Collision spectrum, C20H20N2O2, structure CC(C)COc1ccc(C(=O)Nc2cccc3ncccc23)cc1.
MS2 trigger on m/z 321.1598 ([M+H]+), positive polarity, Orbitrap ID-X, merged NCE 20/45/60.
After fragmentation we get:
peaks = {105.070: (41, "C8H9+"), 121.028: (93, "C7H5O2+"), 146.060: (15, "C9H8NO+"), 177.091: (11, "C11H13O2+"), 184.063: 11, 275.118: (23, "C18H15N2O+"), 293.129: (29, "C18H17N2O2+"), 321.160: (100, "C20H21N2O2+")}
